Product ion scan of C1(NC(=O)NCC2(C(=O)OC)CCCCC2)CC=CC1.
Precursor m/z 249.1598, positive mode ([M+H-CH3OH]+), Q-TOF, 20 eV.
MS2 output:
S >30%	221.165 [C13H21N2O+]; 112.113 [C7H14N+]; 249.161 [C14H21N2O2+]; 183.113 [C9H15N2O2+]
M 5-30%	140.107 [C8H14NO+]; 95.086 [C7H11+]
W <5%	155.120 [C8H15N2O+]
CCS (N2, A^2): 158.6
